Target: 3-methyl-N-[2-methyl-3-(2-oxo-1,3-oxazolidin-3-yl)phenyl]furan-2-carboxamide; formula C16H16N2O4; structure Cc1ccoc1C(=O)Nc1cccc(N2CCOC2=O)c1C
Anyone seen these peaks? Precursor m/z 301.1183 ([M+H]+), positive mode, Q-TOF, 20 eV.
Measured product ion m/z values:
MZ,Intensity
83.0498,16
109.0288,7
147.0924,2
175.0872,2
191.0822,2
219.0770,100
283.1085,3
301.1190,61
